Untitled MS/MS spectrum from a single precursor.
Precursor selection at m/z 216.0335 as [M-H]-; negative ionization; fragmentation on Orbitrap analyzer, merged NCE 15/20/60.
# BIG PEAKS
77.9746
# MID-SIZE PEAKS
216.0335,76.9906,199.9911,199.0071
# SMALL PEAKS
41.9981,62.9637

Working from [M-H]-: M = 216.0335 + 1.0073 = 217.0408 Da.
Candidates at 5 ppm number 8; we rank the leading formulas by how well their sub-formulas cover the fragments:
C7H9FN3O2P -4.0 ppm, 90%
C8H9ClFN3O -4.8 ppm, 90%
C11H8ClN3 +0.5 ppm, 21%
C8H11NO4S -0.5 ppm, 6%
While C7H9FN3O2P and C8H9ClFN3O explain an equal share of the peaks, the assignment goes to C7H9FN3O2P (-4.0 ppm, RDBE 5).
Going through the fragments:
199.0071 C7H5FN2O2P-, loss of ammonia (H3N)
76.9906 H2N2OP-, loss of C7H6FNO
Portions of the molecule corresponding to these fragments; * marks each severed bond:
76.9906 *P(N)(N)=O
Pretty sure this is Flurofamide, C7H9FN3O2P, SMILES O=C(NP(N)(N)=O)c1ccc(F)cc1.
Likely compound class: Benzoic acids and derivatives
